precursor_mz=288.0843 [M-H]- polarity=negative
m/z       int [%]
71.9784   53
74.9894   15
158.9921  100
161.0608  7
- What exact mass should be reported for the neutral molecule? 289.0919
- Possible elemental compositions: C11H19N3O2S2 (-1.0 ppm), C11H11N7O3 (-2.6 ppm), C6H17ClFN7OS (+9.7 ppm); 41 CHNOPSFCl formulas within 10 ppm
- Which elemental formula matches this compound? C11H19N3O2S2
- For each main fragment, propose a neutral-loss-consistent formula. 74.9894 C2H3OS-
- Functional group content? alcohol, thioether
- Structure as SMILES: n1nc(SCC(O)CC2(O)CCC2)sc1NCC
- Which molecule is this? 1-(3-{[5-(ethylamino)-1,3,4-thiadiazol-2-yl]sulfanyl}-2-hydroxypropyl)cyclobutan-1-ol
- Instrument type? Bruker timsTOF Pro 2
- Energy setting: 40 eV
- Collision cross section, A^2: 183.9
